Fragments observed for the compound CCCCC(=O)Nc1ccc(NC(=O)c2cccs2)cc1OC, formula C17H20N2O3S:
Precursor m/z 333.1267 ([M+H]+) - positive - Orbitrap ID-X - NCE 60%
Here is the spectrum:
41.0384 3
57.0696 28
85.0102 3
108.0440 4
110.9895 100
123.0550 5
125.0468 8
137.0706 49
138.0784 2
234.0460 22
249.0694 6
